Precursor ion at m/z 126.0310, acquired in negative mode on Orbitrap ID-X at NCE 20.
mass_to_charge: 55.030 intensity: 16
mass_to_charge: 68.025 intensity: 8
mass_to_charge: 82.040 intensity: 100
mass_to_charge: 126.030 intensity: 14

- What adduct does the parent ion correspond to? [M-H]-
- Neutral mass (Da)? 127.0382
- Predicted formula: C4H5N3O2
- Assign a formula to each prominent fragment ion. 82.040 C3H4N3-, 68.025 C2H2N3-
- So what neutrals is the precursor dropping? CO2 (carbon dioxide) to 82.040
- SMILES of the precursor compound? O=C(O)Cn1cncn1
- Proper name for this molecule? Azole-TP 1,2,4 triazole acetic acid
